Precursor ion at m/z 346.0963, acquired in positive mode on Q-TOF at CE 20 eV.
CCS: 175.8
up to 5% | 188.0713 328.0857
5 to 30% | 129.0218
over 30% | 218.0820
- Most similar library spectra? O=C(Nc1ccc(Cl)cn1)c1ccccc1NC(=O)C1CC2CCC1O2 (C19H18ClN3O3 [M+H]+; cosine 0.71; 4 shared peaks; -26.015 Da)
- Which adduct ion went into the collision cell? [M+H]+
- Mass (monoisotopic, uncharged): 345.0880
- Formulas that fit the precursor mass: C10H15F4N5O2S (+2.2 ppm), C17H16ClN3O3 (+2.9 ppm), C12H25Cl2N3S2 (+6.7 ppm); 85 CHNOPSFCl formulas within 10 ppm
- Formula: C17H16ClN3O3
- Main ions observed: 328.0857 C17H15ClN3O2+, 218.0820 C12H12NO3+, 188.0713 C11H10NO2+, 129.0218 C5H6ClN2+
- So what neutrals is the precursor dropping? H2O (water) to 328.0857
- Which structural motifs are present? amide; benzene ring; pyridine; aryl chloride
- Inferred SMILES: O=C(Nc1ccc(Cl)cn1)c1ccccc1NC(=O)C1CCOC1
